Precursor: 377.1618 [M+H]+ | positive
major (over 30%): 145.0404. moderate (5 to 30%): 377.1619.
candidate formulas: C21H20N4O3 (+2.6 ppm), C19H22F2N4S (+3.2 ppm), C17H24F3N2O2P (+4.7 ppm), C26H20N2O (-8.1 ppm), C15H31ClFO5P (-9.7 ppm); 102 CHNOPSFCl formulas within 10 ppm
formula: C21H20N4O3
fragments: 145.0404 C8H5N2O+
smiles: O=C1COCC(CC2CN(C(=O)c3ccc4[nH]ncc4c3)c3ccccc32)N1
instrument: Bruker timsTOF Pro 2
collision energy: 20 eV
ccs: 186.4
